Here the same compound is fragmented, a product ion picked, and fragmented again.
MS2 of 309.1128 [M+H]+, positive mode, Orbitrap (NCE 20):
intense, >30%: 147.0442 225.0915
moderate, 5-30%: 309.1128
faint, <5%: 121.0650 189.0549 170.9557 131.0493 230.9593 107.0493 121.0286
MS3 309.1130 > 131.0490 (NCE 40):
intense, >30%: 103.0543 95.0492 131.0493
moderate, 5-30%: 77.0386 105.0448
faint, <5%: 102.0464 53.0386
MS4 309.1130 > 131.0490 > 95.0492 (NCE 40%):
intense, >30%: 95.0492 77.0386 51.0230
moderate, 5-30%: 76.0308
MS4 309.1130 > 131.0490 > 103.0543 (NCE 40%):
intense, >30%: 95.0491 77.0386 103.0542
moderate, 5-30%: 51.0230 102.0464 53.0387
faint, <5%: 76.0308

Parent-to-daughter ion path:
C19H17O4+ -(C10H10O3)-> C9H7O+ -(C3)-> C6H7O+
C19H17O4+ -(C10H10O3)-> C9H7O+ -(CO)-> C8H7+
Question: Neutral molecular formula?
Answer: C19H16O4
Question: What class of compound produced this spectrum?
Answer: Diarylheptanoids / Linear diarylheptanoids
Question: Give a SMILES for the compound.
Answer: O=C(C=Cc1ccc(O)cc1)CC(=O)C=Cc1ccc(O)cc1
Question: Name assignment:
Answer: Bisdemethoxycurcumin
Question: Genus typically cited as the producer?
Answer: Curcuma
